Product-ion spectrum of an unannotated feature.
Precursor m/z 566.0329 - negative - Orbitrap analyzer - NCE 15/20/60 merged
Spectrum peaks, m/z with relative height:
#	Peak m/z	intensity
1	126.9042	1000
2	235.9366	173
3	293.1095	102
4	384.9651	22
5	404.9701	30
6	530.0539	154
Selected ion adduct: [M+Cl]-. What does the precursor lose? ClH (hydrogen chloride) to 530.0539. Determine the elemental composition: C21H21F3IN3O2. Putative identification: Cobimetinib. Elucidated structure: O=C(c1ccc(F)c(F)c1Nc1ccc(I)cc1F)N1CC(O)(C2CCCCN2)C1.
